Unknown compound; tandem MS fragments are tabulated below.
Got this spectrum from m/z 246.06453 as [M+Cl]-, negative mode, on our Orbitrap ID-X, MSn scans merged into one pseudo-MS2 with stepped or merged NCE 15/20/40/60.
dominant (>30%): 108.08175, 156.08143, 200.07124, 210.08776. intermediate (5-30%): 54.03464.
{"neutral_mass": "211.0957", "fragments": "210.08776 C9H12N3O3-", "neutral_losses": "ClH (hydrogen chloride) to 210.08776", "formula": "C9H13N3O3", "rdbe": "5", "groups": "carboxylic acid", "smiles": "Cn1cc(C2OCCCC2C(=O)O)nn1"}
